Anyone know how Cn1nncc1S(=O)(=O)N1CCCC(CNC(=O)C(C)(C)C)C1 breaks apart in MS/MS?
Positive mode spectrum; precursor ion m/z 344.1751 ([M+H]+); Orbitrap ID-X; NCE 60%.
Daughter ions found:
54.0336:23.6 [C3H4N+] 57.0697:100.0 [C4H9+] 82.0397:26.7 [C3H4N3+] 96.0805:5.6 [C6H10N+] 98.0962:14.0 [C6H12N+]
115.1228:7.4 [C6H15N2+] 144.0475:6.1 [C6H10NOS+] 199.1804:4.2 [C11H23N2O+]
